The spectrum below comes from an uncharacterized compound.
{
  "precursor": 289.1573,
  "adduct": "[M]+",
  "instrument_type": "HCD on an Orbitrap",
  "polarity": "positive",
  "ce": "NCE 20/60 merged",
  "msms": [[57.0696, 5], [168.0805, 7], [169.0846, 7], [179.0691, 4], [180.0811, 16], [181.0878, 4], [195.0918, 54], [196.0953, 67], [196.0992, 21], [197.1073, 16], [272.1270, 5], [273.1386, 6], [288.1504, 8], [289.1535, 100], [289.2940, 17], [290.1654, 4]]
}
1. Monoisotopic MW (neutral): 289.1579
2. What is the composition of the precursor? C19H19N3+
3. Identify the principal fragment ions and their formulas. 288.1504 C19H18N3+, 197.1073 C13H13N2+, 196.0992 C13H12N2+, 195.0918 C13H11N2+, 180.0811 C13H10N+
4. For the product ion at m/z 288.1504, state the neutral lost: H
5. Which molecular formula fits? C19H19N3
6. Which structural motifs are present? aniline nitrogen; benzene ring
7. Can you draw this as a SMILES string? Nc1ccc(C(c2ccc(N)cc2)c2ccc(N)cc2)cc1
